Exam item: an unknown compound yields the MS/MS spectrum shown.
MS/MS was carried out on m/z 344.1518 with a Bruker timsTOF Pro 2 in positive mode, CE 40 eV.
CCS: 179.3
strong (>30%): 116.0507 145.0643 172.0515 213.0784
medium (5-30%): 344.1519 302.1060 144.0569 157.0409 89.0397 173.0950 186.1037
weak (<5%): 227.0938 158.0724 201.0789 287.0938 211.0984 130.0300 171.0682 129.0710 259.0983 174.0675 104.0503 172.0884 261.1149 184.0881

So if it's [M+H]+, the molecule itself is 344.1518 - 1.0073 = 343.1445 Da.
Accurate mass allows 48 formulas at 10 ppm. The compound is C20H17N5O (+3.5 ppm, 15 rings plus double bonds).
Reading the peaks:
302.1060 C17H12N5O+, loss of C3H6
227.0938 C12H11N4O+, loss of C8H7N
213.0784 C11H9N4O+, loss of C9H9N
172.0515 C9H6N3O+, loss of C11H12N2
157.0409 C9H5N2O+, loss of C11H13N3
145.0643 C10H9O+, loss of C10H9N5
144.0569 C8H6N3+, loss of C12H12N2O
116.0507 C8H6N+, loss of C12H12N4O
89.0397 C7H5+, loss of C13H13N5O
Substructure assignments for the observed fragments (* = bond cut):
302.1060 *N(Cc1cccc(C#N)c1)C(=O)c1ccc(-c2ncn[nH]2)cc1
227.0938 *N(CC=C)C(=O)c1ccc(-c2ncn[nH]2)cc1
213.0784 *CN(C*)C(=O)c1ccc(-c2ncn[nH]2)cc1
172.0515 *C(=O)c1ccc(-c2ncn[nH]2)cc1
Solution: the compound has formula C20H17N5O and SMILES C=CCN(Cc1cccc(C#N)c1)C(=O)c1ccc(-c2ncn[nH]2)cc1.
